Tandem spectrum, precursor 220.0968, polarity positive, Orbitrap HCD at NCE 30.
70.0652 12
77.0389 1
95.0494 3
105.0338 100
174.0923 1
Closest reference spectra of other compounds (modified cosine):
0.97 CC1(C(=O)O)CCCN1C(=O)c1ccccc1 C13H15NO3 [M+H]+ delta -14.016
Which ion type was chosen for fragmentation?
[M+H]+
Candidate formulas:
C12H13NO3 (-0.1 ppm), C10H15F2NS (+0.9 ppm), C7H14ClN5O (+3.8 ppm), C6H14N5O2P (+4.6 ppm)
Provide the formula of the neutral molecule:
C12H13NO3
Fragment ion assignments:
105.0338 C7H5O+, 70.0652 C4H8N+
Neutral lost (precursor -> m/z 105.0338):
C5H9NO2
Top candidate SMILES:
c1cccc(C(=O)N2CCCC2C(=O)O)c1
